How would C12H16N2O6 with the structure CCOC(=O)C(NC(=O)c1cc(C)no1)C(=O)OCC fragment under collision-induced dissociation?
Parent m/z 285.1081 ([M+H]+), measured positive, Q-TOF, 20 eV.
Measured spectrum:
>30%: 110.0242 [C5H4NO2+]	211.0721 [C9H11N2O4+]
5-30%: 213.0768
<5%: 82.0283 [C4H4NO+]	156.0676 [C7H10NO3+]	183.0403 [C7H7N2O4+]	212.0818 [C9H12N2O4+]
CCS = 159.3
